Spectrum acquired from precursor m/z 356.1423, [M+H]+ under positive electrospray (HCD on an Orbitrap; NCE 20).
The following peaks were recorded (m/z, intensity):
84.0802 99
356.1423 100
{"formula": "C19H21N3O2S", "smiles": "O=C(CN1CCCC1)N1N=C(c2cccs2)CC1c1ccc(O)cc1"}
